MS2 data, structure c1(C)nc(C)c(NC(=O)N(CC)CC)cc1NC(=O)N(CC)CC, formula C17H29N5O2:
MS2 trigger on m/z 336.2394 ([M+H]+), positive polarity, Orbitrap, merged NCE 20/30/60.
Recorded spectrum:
74.0961 = 15
98.0962 = 3
162.0660 = 2
190.0610 = 100
236.1395 = 2
263.1501 = 64
336.2393 = 15
